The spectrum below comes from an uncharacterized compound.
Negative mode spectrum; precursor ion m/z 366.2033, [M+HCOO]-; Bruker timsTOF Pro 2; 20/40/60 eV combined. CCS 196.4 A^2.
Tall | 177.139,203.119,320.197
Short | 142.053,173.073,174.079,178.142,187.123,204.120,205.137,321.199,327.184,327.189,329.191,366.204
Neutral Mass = 321.2052
Precursor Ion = C18H28N3O5-
Fragments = 320.197 C17H26N3O3-, 203.119 C12H15N2O-, 177.139 C11H17N2-
Neutral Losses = CH2O2 (formic acid from the adduct) to 320.197
Formula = C17H27N3O3
Rdbe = 6
Groups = amide; alcohol; pyrrolidine; pyrimidine
Smiles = CCC(C)c1nc(C)c(CC(=O)N2CC(O)CC2CO)c(C)n1
Name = 2-[2-(butan-2-yl)-4,6-dimethylpyrimidin-5-yl]-1-[4-hydroxy-2-(hydroxymethyl)pyrrolidin-1-yl]ethan-1-one
